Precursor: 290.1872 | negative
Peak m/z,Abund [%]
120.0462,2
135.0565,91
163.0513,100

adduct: [M-H]-
neutral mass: 291.1947
formula: C16H25N3O2
groups: amide, pyrimidine
smiles: C1CCCC(CN(C)C(=O)Cc2c(C)nc(C)[nH]c2=O)C1
instrument: Bruker timsTOF Pro 2
collision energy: 40 eV
ccs: 169.6
